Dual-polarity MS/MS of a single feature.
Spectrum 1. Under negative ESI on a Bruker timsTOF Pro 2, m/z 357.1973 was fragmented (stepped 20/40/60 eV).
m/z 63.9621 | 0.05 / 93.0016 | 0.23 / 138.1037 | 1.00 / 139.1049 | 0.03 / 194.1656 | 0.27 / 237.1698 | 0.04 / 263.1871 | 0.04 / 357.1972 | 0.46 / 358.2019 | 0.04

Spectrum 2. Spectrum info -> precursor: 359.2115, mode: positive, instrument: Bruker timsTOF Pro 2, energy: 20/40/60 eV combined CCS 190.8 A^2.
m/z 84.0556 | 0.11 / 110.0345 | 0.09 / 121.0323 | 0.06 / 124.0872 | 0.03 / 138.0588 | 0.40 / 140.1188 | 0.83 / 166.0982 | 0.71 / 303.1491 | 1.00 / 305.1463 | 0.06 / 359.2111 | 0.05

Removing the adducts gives 358.2046 from 357.1973 as [M-H]-; 358.2042 from 359.2115 as [M+H]+.
FORMULA	C16H30N4O3S
FRAGMENTS	from the [M+H]+ precursor, 303.1491 C12H23N4O3S+; 166.0982 C8H12N3O+; 140.1188 C7H14N3+; 138.0588 C4H12NO2S+; 121.0323 C4H9O2S+
SMILES	CCS(=O)(=O)CCNC(=O)Nc1cc(C(C)(C)C)nn1C(C)(C)C
